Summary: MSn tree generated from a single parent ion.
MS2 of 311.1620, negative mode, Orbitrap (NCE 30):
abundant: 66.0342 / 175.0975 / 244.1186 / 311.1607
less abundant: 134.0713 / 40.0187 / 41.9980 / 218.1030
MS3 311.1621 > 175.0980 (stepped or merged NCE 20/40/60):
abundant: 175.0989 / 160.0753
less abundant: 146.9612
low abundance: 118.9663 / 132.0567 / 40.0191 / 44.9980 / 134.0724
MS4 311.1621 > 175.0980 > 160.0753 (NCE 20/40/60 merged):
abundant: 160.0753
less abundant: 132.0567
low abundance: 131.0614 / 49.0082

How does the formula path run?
C16H19N6O- -(C7H8N2O)-> C9H11N4- -(CH3)-> C8H8N4-
Q: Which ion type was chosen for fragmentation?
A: [M-H]-
Q: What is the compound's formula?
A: C16H20N6O
Q: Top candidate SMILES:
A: Cc1nn(C)c(C)c1-c1cc(C(=O)NCCn2cccc2)[nH]n1
